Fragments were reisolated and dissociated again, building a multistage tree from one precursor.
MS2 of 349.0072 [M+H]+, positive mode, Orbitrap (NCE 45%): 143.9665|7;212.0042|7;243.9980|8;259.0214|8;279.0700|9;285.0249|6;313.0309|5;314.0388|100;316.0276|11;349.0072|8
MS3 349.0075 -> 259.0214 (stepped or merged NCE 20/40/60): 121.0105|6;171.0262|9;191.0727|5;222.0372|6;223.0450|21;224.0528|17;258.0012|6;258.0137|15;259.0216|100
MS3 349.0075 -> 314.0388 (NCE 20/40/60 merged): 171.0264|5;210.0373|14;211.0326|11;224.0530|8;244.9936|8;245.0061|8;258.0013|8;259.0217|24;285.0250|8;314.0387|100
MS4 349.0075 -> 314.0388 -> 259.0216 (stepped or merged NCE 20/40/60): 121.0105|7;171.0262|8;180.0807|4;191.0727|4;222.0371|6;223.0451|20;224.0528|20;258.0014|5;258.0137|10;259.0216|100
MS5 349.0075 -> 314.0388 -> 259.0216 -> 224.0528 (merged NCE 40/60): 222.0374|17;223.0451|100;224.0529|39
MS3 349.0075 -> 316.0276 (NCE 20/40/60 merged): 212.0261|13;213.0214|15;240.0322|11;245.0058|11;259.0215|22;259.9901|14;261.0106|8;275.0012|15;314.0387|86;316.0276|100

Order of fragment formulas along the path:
C15H11Cl2N4S+ -(Cl)-> C15H11ClN4S+
C15H11Cl2N4S+ -(HS)-> C15H10Cl2N4+
{"formula": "C15H10Cl2N4S", "smiles": "Cc1nnc2n1-c1sc(Cl)cc1C(c1ccccc1Cl)=NC2"}
